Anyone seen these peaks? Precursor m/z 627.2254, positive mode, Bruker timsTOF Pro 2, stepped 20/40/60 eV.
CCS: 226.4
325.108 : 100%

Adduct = [2M+Na]+
Formula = C15H15FN4O2
Fragments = 325.108 C15H15FN4NaO2+
Rdbe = 10
